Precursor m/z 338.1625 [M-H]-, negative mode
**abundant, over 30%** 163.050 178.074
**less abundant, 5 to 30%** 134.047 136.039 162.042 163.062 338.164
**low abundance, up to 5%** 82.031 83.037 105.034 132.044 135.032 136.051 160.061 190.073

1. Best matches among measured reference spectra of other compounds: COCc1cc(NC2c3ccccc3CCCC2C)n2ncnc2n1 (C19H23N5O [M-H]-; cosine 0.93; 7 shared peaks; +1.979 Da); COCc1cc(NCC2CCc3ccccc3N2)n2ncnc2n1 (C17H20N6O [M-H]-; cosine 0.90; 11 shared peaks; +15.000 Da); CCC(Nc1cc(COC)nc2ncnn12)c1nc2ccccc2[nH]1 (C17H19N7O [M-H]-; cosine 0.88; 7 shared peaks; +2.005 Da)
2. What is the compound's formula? C18H21N5O2
3. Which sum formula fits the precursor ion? C18H20N5O2-
4. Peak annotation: 178.074 C7H8N5O-, 163.062 C7H7N4O-, 162.042 C6H4N5O-
5. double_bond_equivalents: 11
6. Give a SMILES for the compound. COCc1cc(NCC2CCOC2c2ccccc2)n2ncnc2n1
7. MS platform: Bruker timsTOF Pro 2
8. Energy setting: 40 eV
9. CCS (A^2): 186.4
